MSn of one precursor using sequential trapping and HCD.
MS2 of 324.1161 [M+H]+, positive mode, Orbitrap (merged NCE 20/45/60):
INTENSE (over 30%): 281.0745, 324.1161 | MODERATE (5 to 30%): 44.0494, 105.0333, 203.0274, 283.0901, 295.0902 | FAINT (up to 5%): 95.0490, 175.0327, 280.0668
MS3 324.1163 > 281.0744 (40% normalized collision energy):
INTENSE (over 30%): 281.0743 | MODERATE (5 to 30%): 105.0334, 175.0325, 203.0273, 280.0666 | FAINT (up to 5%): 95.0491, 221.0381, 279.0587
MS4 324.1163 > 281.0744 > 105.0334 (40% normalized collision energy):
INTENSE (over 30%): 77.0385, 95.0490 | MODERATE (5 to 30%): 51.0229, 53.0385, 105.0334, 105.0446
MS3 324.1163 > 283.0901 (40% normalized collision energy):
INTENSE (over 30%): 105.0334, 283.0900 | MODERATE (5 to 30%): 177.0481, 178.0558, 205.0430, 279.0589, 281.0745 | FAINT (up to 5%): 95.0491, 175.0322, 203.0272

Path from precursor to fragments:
C18H18N3OS+ -(C2H5N)-> C16H13N2OS+ -(C9H8N2S)-> C7H5O+
C18H18N3OS+ -(C2H3N)-> C16H15N2OS+
formula: C18H17N3OS
smiles: CN1CCc2nc(SCC(=O)c3ccccc3)c(C#N)cc2C1
